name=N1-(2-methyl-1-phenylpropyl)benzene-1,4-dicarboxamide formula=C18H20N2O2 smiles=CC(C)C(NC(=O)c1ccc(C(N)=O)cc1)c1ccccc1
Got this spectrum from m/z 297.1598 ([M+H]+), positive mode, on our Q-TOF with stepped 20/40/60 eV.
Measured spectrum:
[91.0549; 100 | 103.0187; 4 | 105.0333; 2 | 105.0708; 8 | 122.0607; 2 | 133.1019; 33 | 148.0402; 5 | 165.0668; 21]
